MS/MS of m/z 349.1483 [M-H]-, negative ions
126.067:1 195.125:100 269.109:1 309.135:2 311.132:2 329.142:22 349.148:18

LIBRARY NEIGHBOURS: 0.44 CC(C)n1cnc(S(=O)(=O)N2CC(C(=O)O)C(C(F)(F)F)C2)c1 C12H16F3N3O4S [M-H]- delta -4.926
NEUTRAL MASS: 350.1554
FORMULA: C17H20F2N4O2
NEUTRAL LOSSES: FH (hydrogen fluoride) to 329.142
GROUPS: amide, methoxy, benzene ring, piperidine, aryl fluoride
SMILES: COCc1n[nH]c(C2CCCCN2C(=O)Cc2c(F)cccc2F)n1
INSTRUMENT: Bruker timsTOF Pro 2
COLLISION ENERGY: 20 eV
CCS: 184.7
